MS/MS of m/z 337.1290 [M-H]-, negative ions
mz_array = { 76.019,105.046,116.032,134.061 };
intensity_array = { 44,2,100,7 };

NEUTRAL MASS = 338.1354
FORMULA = C16H17F3N4O
PRECURSOR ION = C16H16F3N4O-
SMILES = n1nc2n(c1CNC(=O)c1cccc(C)c1)CCC(C(F)(F)F)C2
INSTRUMENT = Bruker timsTOF Pro 2
COLLISION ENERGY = 60 eV
CCS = 179.9
